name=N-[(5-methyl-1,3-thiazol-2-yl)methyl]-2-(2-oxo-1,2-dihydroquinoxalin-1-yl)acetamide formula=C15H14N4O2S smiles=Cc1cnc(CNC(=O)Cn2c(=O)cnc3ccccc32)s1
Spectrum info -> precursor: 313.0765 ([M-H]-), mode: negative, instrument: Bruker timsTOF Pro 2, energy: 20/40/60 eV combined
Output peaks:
102.0353 5
117.0462 7 C7H5N2-
129.0460 8 C8H5N2-
130.0535 3 C8H6N2-
131.0617 34 C8H7N2-
145.0412 31 C8H5N2O-
159.0568 100 C9H7N2O-
313.0772 8 C15H13N4O2S-
